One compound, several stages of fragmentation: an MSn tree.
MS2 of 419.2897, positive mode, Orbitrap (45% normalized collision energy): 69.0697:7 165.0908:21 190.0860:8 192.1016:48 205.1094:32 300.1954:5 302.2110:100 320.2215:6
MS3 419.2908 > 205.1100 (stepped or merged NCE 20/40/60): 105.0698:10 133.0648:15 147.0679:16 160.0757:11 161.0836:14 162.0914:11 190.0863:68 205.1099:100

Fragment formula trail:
C24H39N2O4+ -(C12H24NO2)-> C12H15NO2+
Adduct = [M+H]+
Formula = C24H38N2O4
Smiles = COc1cc2c(cc1OC)C1CC(OC(=O)C(N)C(C)C)C(CC(C)C)CN1CC2
Name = Valbenazine
